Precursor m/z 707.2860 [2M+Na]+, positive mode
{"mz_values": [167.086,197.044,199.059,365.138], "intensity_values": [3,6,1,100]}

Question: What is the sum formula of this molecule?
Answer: C21H18N4O
Question: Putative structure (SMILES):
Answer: CN(C(=O)c1cn2cccnc2n1)C(c1ccccc1)c1ccccc1
Question: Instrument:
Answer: Bruker timsTOF Pro 2
Question: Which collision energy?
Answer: 20/40/60 eV combined
Question: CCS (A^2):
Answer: 277.4
